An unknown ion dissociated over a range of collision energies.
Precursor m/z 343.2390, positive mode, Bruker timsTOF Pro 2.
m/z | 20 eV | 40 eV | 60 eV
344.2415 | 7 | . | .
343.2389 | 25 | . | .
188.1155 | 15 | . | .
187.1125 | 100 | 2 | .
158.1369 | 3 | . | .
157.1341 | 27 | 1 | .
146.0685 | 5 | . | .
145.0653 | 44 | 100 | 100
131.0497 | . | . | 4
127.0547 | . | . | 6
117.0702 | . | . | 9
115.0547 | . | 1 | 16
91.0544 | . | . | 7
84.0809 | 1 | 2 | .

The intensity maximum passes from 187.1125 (C13H15O+) at low energy to 145.0653 (C10H9O+) at high energy.
1. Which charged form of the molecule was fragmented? [M+H]+
2. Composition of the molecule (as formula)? C21H30N2O2
3. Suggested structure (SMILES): CCCCc1oc2ccccc2c1CN1CCC(N(C)C(C)=O)CC1
